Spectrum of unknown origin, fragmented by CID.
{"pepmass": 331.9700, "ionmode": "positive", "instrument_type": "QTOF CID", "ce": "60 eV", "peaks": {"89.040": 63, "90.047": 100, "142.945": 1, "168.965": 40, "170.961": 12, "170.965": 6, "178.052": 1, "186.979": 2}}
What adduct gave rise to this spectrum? [M+H]+
Determine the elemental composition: C10H10BrN3O3S
Which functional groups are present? aniline nitrogen, sulfonamide, benzene ring, aryl bromide
Give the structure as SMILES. Cc1nonc1NS(=O)(=O)c1ccc(Br)cc1C
Library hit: 4-bromo-2-methyl-N-(4-methyl-1,2,5-oxadiazol-3-yl)benzene-1-sulfonamide
